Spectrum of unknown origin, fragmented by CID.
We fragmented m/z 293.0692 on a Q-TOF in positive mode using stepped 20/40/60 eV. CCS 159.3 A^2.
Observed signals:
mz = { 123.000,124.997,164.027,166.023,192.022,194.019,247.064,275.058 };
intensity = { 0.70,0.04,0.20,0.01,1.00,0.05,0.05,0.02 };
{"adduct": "[M+H]+", "precursor_ion": "C14H14ClN2O3+", "neutral_losses": "CH2O2 (formic acid (or H2O + CO)) to 247.064", "formula": "C14H13ClN2O3", "rdbe": "9", "smiles": "Cn1c(C(=O)NC2(C(=O)O)CC2)c(Cl)c2ccccc21"}
